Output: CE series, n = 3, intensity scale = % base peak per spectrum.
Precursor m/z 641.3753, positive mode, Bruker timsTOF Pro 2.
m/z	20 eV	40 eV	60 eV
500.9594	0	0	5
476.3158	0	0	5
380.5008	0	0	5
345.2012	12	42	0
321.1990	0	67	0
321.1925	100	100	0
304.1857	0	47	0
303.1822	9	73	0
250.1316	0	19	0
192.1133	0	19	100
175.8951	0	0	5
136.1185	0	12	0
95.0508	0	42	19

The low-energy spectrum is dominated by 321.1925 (C16H25N4O3+), the high-energy spectrum by 192.1133 (C10H14N3O+).
Q: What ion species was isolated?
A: [2M+H]+
Q: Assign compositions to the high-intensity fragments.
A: 321.1925 C16H25N4O3+, 303.1822 C16H23N4O2+, 192.1133 C10H14N3O+, 95.0508 C6H7O+
Q: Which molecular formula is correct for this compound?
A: C16H24N4O3
Q: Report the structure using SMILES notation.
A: Cn1nc(C2CC(O)C(CNC(=O)C=C3CCC3)C2)n(C)c1=O
